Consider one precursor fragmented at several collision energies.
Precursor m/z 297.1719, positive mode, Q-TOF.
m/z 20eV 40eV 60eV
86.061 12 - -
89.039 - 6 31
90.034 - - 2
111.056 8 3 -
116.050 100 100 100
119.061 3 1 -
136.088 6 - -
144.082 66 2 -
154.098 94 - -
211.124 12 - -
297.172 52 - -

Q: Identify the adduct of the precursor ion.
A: [M+H]+
Q: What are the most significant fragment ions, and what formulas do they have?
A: 211.124 C14H15N2+; 154.098 C7H12N3O+; 144.082 C10H10N+; 116.050 C8H6N+; 86.061 C4H8NO+
Q: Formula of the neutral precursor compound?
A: C17H20N4O
Q: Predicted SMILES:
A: c1cc(C(CC)NC2CC(O)C2n2cccn2)ccc1C#N
